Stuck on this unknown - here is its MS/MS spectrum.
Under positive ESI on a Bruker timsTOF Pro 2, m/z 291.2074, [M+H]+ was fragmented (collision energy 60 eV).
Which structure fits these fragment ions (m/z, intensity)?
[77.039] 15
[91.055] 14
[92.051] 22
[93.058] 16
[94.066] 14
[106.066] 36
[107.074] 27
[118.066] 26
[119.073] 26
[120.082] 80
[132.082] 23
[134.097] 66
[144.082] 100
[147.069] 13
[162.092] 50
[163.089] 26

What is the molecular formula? C17H26N2O2. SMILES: COC1(C(C)NC(=O)c2ccc(C)nc2C(C)C)CCC1.
